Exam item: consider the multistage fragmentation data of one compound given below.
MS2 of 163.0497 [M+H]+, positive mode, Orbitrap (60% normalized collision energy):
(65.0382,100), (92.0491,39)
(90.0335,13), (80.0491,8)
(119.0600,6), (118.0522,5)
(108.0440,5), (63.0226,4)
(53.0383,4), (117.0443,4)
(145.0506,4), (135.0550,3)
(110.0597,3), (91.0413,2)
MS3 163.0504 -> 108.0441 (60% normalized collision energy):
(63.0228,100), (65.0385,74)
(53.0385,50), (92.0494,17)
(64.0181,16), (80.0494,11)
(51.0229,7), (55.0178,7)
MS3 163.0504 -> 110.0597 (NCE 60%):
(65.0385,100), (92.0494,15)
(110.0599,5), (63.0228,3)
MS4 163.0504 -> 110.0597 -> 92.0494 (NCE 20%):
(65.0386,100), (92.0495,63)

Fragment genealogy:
C8H7N2O2+ -(C2HNO)-> C6H6NO+
Based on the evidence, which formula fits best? C8H6N2O2. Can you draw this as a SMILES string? O=C(O)c1ccc2[nH]ncc2c1. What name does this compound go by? 1H-indazole-5-carboxylic Acid.
